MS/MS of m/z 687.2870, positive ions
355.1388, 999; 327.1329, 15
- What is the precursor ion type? [2M+Na]+
- Anyone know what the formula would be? C16H20N4O4
- Instrument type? Bruker timsTOF Pro 2
- Collision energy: 20 eV
- CCS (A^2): 265.4
